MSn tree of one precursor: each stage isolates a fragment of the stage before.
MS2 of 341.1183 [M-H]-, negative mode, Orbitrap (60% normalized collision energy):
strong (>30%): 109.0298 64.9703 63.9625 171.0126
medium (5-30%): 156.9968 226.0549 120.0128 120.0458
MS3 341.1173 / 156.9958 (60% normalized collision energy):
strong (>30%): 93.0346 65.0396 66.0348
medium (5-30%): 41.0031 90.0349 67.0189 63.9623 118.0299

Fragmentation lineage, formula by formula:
C15H21N2O5S-, minus C9H16N2O2 gives C6H5O3S-
formula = C15H22N2O5S
smiles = COc1ccc(C(=O)O)c(S(=O)(=O)NCC2CC(N(C)C)C2)c1
